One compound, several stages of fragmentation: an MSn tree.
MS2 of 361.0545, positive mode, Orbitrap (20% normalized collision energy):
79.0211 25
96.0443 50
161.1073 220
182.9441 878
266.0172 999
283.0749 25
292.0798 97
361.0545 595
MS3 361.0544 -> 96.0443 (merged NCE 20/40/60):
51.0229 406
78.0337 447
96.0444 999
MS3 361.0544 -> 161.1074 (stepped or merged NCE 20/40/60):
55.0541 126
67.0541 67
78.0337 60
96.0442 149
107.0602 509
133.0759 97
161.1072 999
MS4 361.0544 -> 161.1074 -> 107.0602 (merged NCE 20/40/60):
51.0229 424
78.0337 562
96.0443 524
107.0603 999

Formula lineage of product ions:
C17H18BrN2O2+ -(C12H12BrNO)-> C5H6NO+
C17H18BrN2O2+ -(C7H5BrO2)-> C10H13N2+ -(C4H6)-> C6H7N2+
Ion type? [M+H]+
Which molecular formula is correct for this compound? C17H17BrN2O2
Which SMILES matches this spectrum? C1C(COc2ccccn2)CCN1C(=O)c1ccccc1Br
